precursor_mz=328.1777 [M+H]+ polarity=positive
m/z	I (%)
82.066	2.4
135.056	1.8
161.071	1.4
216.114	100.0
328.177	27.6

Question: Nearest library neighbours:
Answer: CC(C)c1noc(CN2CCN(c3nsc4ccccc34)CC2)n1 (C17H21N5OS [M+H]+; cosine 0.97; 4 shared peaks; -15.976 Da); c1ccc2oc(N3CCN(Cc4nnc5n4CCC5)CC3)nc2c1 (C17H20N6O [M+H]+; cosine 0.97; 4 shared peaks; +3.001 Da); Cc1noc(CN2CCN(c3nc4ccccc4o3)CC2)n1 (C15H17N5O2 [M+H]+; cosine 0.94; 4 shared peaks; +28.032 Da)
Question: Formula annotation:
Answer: C17H21N5O2
Question: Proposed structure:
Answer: CC(C)c1noc(CN2CCN(c3nc4ccccc4o3)CC2)n1
Question: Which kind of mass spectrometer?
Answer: Bruker timsTOF Pro 2
Question: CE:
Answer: 20 eV
Question: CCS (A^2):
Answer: 185.3
